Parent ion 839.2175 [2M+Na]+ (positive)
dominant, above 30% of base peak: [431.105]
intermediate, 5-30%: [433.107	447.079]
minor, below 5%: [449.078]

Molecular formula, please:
C22H20N2O4S
MS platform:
Bruker timsTOF Pro 2
CE:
20 eV
CCS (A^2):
282.5
